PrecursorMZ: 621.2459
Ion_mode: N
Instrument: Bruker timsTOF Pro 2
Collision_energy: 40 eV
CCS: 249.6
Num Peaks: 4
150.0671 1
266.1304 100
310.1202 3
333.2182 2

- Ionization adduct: [2M-H]-
- Chemical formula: C17H17N3O3
- Key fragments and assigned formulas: 266.1304 C16H16N3O-
- Proposed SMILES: O=C(NC1CC(C(=O)O)c2ccccc21)c1c[nH]c(C2CC2)n1
- Name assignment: 3-(2-cyclopropyl-1H-imidazole-4-amido)-2,3-dihydro-1H-indene-1-carboxylic acid
